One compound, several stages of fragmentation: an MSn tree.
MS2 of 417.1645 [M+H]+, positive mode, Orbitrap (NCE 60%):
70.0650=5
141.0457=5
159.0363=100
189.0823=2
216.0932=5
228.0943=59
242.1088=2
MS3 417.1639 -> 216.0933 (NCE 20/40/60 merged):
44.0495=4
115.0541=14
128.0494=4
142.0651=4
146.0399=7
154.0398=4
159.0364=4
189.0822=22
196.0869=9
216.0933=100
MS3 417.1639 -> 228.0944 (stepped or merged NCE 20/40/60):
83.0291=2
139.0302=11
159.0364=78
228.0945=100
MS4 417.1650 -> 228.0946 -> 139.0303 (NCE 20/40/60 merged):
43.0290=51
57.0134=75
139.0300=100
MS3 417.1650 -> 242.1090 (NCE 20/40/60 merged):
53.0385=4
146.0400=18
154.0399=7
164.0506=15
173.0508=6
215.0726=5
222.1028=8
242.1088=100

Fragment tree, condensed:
C20H20F3N6O+ -(C8H9F2N3O)-> C12H11FN3+
C20H20F3N6O+ -(C10H8FN3)-> C10H12F2N3O+ -(C4H8FN)-> C6H4FN2O+
C20H20F3N6O+ -(C6H7F2N3O)-> C14H13FN3+
1. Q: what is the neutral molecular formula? C20H19F3N6O
2. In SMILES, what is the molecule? Cn1cc(C(=O)N2CCN(c3ncnc(-c4ccccc4)c3F)CC2)c(C(F)F)n1
